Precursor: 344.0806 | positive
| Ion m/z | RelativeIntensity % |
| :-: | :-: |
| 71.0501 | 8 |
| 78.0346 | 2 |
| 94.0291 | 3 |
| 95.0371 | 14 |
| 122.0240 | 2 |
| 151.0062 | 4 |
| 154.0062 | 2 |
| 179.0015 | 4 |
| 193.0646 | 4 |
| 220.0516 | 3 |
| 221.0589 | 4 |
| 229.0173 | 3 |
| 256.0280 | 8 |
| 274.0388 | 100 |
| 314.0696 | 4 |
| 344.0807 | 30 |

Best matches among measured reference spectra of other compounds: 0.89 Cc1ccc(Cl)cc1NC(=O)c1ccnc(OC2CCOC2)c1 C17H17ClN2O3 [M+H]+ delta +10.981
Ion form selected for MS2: [M+H]+
Which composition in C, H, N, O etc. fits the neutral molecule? C17H14ClN3O3
Assigned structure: N#Cc1ccc(NC(=O)c2ccnc(OC3CCOC3)c2)cc1Cl
Which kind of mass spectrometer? Bruker timsTOF Pro 2
Energy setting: stepped 20/40/60 eV
CCS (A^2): 188.8
